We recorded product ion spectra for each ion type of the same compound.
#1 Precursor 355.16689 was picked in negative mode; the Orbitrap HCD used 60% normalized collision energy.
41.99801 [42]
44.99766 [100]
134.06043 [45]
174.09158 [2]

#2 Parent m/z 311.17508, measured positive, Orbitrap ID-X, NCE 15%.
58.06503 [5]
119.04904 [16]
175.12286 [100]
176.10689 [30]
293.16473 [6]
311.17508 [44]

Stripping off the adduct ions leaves 310.1687 from 355.16689 as [M+HCOO]-; 310.1678 from 311.17508 as [M+H]+.
Give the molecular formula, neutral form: C19H22N2O2. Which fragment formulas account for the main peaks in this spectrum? from the [M+HCOO]- precursor, 41.99801 CNO-. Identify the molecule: 3-methyl-N-{1-methyl-2-[(3-methylbenzoyl)amino]ethyl}benzamide. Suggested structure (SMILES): Cc1cccc(C(=O)NCC(C)NC(=O)c2cccc(C)c2)c1.
